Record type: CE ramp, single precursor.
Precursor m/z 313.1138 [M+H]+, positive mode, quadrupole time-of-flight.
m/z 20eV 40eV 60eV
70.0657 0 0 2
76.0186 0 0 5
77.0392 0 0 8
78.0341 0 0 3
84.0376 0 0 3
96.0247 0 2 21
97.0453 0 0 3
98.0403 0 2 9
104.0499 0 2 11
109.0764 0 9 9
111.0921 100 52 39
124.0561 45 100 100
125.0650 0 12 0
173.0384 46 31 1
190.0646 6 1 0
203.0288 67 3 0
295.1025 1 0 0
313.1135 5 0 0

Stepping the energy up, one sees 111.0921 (C6H11N2+) lose its lead to 124.0561 (C7H7FN+).
1. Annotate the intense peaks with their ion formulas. 203.0288 C7H8FN2O2S+, 173.0384 C6H9N2O2S+, 124.0561 C7H7FN+, 111.0921 C6H11N2+, 104.0499 C7H6N+, 96.0247 C5H3FN+
2. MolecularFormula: C13H17FN4O2S
3. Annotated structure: N(C(C)c1ncccc1F)S(=O)(=O)c1c(C)nn(C)c1C
